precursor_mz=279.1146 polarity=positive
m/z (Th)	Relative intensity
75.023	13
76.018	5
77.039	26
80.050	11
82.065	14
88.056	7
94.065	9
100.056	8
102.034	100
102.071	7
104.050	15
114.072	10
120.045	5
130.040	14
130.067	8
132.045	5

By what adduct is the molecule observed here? [M+H]+. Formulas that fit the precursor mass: C7H15FN8OS (-0.1 ppm), C16H19ClO2 (-0.1 ppm), C14H15FN2O3 (+2.3 ppm), C10H19F4O2P (+5.2 ppm), C8H16FN6O2P (+6.1 ppm); 30 CHNOPSFCl formulas within 10 ppm. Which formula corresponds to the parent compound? C14H15FN2O3. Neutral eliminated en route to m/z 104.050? C7H10FNO3. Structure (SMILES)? N#Cc1ccccc1OCC(=O)N1CC(F)CC1CO. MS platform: Bruker timsTOF Pro 2. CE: 60 eV. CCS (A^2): 157.1.
